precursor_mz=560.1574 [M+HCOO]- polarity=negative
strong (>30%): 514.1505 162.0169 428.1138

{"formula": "C27H25ClF3N3O2", "class": "Phenylpropanoids and polyketides > Stilbenes", "smiles": "CC(NC(=O)C(C)(C)Oc1ccc(C(F)(F)F)cn1)C(Cc1ccc(Cl)cc1)c1cccc(C#N)c1", "instrument": "Orbitrap ID-X", "collision_energy": "NCE 15%"}
